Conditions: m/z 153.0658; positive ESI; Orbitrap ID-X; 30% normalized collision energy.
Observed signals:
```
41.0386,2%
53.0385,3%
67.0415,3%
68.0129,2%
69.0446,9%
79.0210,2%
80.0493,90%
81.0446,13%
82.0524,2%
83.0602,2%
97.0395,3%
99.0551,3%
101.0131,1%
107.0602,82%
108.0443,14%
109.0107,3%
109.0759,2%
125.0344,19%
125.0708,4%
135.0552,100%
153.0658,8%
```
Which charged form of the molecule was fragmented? [M+H]+
Which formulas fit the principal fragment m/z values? 135.0552 C7H7N2O+, 125.0344 C5H5N2O2+, 107.0602 C6H7N2+, 81.0446 C4H5N2+, 69.0446 C3H5N2+
Which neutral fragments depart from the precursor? H2O (water) to 135.0552, C2H4 (ethylene) to 125.0344, CH2O2 (formic acid (or H2O + CO)) to 107.0602
Formula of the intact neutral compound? C7H8N2O2
Ring/double-bond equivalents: 5
Molecular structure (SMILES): OC(=O)c1cn[nH]c1C1CC1
